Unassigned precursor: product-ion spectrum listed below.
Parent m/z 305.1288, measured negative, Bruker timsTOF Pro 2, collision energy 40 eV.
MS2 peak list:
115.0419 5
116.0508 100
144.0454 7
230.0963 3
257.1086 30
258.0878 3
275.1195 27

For [M-H]- the neutral molecule weighs 305.1288 + 1.0073 = 306.1361.
Mass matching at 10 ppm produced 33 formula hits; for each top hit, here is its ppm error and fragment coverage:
C9H16F2N8O2 -1.1 ppm, 94%
C19H18N2O2 -2.5 ppm, 98%
C10H20FN6O2P -2.8 ppm, 94%
C16H19FN2O3 -6.2 ppm, 98%
C7H21F2N6O3P -6.5 ppm, 95%
Tie-break: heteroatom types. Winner C19H18N2O2 (-2.5 ppm, RDBE 12); runner-up C16H19FN2O3 needs more element kinds.
Fragment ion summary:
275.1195 C18H15N2O-, loss of formaldehyde (CH2O)
257.1086 C18H13N2-, loss of CH4O2
144.0454 C9H6NO-, loss of C10H11NO
116.0508 C8H6N-, loss of C11H11NO2
115.0419 C8H5N-, loss of C11H12NO2
Best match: O=C(c1cccc2cc[nH]c12)N1CCc2ccccc2C1CO [C19H18N2O2]
